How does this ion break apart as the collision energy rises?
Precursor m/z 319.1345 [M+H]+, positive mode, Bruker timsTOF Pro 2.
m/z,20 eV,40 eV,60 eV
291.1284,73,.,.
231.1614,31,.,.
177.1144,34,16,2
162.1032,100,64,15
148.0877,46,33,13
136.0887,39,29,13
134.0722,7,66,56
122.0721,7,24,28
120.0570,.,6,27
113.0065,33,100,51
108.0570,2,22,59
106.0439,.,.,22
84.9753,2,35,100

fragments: 177.1144 C9H13N4+, 162.1032 C9H12N3+, 148.0877 C8H10N3+, 134.0722 C7H8N3+, 122.0721 C6H8N3+, 120.0570 C6H6N3+, 108.0570 C5H6N3+
formula: C14H18N6OS
smiles: CCc1nnsc1C(=O)N1CCCN(c2cccnn2)CC1
